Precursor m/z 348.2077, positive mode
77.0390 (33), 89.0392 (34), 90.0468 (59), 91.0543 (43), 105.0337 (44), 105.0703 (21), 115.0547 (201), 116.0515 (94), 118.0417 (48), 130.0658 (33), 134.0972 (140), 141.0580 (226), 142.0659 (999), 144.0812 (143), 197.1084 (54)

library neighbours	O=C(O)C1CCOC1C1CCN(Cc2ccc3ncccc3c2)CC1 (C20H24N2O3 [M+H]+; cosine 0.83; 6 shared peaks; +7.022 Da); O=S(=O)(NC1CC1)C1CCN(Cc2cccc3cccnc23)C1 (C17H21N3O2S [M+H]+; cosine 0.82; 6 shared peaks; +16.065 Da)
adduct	[M+H]+
candidate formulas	C9H24F3N9O2 (-0.2 ppm), C22H25N3O (+1.9 ppm), C16H27F2N3O3 (-4.7 ppm), C18H31ClFNO2 (-6.7 ppm), C15H30N3O4P (+8.7 ppm); 26 CHNOPSFCl formulas within 10 ppm
formula	C22H25N3O
fragments	144.0812 C10H10N+, 142.0659 C10H8N+, 141.0580 C10H7N+, 134.0972 C9H12N+, 115.0547 C9H7+
groups	amide; tertiary amine; benzene ring; pyridine
smiles	CCN(Cc1ccc(C(=O)N(C)C)cc1)Cc1ccc2ncccc2c1
name	4-({ethyl[(quinolin-6-yl)methyl]amino}methyl)-N,N-dimethylbenzamide
instrument	Bruker timsTOF Pro 2
collision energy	60 eV
ccs	192.4
